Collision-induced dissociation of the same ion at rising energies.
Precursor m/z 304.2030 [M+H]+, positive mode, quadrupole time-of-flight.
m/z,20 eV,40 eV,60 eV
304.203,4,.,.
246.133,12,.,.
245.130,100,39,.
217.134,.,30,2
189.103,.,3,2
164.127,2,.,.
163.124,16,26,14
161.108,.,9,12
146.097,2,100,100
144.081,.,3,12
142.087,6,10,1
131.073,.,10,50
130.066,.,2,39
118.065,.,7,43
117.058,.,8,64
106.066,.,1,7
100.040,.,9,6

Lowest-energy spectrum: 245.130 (C14H17N2O2+) on top. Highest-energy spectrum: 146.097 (C10H12N+) on top.
Q: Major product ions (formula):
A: 245.130 C14H17N2O2+, 217.134 C13H17N2O+, 163.124 C10H15N2+, 161.108 C10H13N2+, 146.097 C10H12N+, 144.081 C10H10N+, 131.073 C9H9N+, 130.066 C9H8N+
Q: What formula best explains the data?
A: C17H25N3O2
Q: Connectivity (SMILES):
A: CCCNC(=O)CCC(=O)N1CCC(c2ccccn2)CC1
Q: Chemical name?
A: 4-oxo-N-propyl-4-[4-(pyridin-2-yl)piperidin-1-yl]butanamide
